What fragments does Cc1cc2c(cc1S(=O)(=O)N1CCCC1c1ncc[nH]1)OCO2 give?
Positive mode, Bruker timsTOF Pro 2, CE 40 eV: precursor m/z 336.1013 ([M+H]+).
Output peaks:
moz = [77.040, 79.055, 82.053, 105.034, 106.053, 107.061, 108.069, 119.061, 121.077, 135.045, 136.088, 151.040, 199.007, 268.065, 336.103];
rel = [0.06, 0.03, 0.02, 0.03, 0.03, 0.07, 0.10, 0.04, 0.19, 1.00, 0.02, 0.37, 0.26, 0.02, 0.05];
